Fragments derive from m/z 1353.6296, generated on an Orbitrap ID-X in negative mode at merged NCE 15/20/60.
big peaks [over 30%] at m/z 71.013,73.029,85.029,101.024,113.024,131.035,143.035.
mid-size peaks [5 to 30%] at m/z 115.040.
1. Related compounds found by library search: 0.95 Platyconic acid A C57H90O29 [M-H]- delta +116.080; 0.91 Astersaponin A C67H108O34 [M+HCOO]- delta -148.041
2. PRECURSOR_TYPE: [M+HCOO]-
3. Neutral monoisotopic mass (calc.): 1308.6350
4. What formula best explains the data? C62H100O29
5. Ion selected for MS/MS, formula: C63H101O31-
6. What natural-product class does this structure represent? Terpenoids > Triterpenoids
7. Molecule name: Astersaponin F
8. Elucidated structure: C1(OC2C(O)COC(OC3C(C)OC(OC4C(OC(=O)C56CCC(C)(C)CC5C5=CCC7C8(C)CCC(OC9OC(COC%10OCC(O)C(O)C%10O)C(O)C(O)C9O)C(C)(C)C8CCC7(C)C5(C)CC6O)OCC(O)C4O)C(O)C3O)C2O)OCC(O)C(O)C1O
9. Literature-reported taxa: Aster tataricus
